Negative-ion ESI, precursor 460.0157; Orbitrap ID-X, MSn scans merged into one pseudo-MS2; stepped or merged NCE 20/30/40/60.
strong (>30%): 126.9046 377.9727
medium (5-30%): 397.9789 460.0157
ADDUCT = [M-H]-
FORMULA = C16H17FIN3O4
FRAGMENTS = 397.9789 C14H10FIN3O2-; 377.9727 C14H9IN3O2-; 126.9046 I-
DIAGNOSTIC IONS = 126.9046 = iodide
CLASS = Pyridinecarboxylic acids and derivatives
SMILES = Cc1cc(C(=O)NOCCO)c(Nc2ccc(I)cc2F)n(C)c1=O
